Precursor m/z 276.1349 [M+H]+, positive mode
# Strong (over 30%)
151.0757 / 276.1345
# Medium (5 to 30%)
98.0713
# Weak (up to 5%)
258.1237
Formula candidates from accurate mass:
C14H17N3O3 (+2.3 ppm), C12H19F2N3S (+3.1 ppm), C13H22ClNO3 (-4.4 ppm), C12H14FN7 (-6.7 ppm), C14H17F4N (-7.6 ppm); 17 CHNOPSFCl formulas within 10 ppm
Which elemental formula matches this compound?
C14H17N3O3
Elucidated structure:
COc1ccc(CC(=O)Nc2ccn(C)n2)cc1OC
Substance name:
2-(3,4-dimethoxyphenyl)-N-(1-methyl-1H-pyrazol-3-yl)acetamide
Which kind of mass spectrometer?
Bruker timsTOF Pro 2
Energy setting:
20 eV
Collision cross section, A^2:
166.7
